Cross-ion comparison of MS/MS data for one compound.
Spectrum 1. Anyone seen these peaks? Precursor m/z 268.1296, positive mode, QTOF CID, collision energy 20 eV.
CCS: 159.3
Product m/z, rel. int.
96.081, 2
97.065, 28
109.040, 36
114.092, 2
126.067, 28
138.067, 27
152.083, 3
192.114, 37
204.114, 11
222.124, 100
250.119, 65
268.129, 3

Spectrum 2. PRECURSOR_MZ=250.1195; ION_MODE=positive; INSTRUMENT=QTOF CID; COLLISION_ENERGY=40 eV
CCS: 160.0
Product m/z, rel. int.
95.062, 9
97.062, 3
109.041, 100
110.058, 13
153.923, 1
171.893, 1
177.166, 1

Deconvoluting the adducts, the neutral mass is 267.1223 from 268.1296 as [M+H]+; 267.1228 from 250.1195 as [M+H-H2O]+.
1. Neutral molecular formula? C12H17N3O4
2. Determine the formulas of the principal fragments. from the [M+H]+ precursor, 250.119 C12H16N3O3+; 222.124 C11H16N3O2+; 192.114 C10H14N3O+; 126.067 C5H8N3O+; 109.040 C5H5N2O+
3. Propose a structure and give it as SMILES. c1(C(=O)NCC2(C(=O)O)CCOCC2)cc(C)[nH]n1
